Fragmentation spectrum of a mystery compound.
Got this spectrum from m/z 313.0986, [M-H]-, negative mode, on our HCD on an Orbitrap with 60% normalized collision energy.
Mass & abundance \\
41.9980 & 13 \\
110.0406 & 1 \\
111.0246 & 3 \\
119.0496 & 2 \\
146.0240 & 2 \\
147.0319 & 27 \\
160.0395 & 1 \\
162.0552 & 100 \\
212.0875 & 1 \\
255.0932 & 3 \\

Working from [M-H]-: M = 313.0986 + 1.0073 = 314.1059 Da.
Accurate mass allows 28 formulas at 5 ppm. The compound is C17H15FN2O3 (-2.5 ppm, 11 rings plus double bonds).
Subformula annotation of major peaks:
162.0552 C9H8NO2-, loss of C8H6FNO
147.0319 C8H5NO2-, loss of C9H9FNO
41.9980 CNO-, loss of C16H14FNO2; cyanate
Compound: O=C(COc1cccc2c1CCNC2=O)Nc1ccc(F)cc1; Formula: C17H15FN2O3
